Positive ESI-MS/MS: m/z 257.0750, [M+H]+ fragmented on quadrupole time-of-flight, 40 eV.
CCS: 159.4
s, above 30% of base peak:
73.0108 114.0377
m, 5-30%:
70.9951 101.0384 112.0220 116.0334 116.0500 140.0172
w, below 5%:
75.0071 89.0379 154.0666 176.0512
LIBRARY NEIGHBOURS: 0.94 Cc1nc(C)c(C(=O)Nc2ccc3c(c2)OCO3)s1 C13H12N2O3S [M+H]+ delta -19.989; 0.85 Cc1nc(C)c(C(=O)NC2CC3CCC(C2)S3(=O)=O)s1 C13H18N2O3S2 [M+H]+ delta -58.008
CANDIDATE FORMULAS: C11H13FN2O2S (-1.8 ppm), C14H12N2OS (+2.7 ppm), C6H16N4O3S2 (+5.2 ppm), C16H13ClO (+8.7 ppm), C15H13O2P (+9.4 ppm); 27 CHNOPSFCl formulas within 10 ppm
FORMULA: C14H12N2OS
FRAGMENTS: 140.0172 C6H6NOS+; 114.0377 C5H8NS+; 112.0220 C5H6NS+
SMILES: C#Cc1cccc(NC(=O)c2sc(C)nc2C)c1
NAME: N-(3-ethynylphenyl)-2,4-dimethyl-1,3-thiazole-5-carboxamide
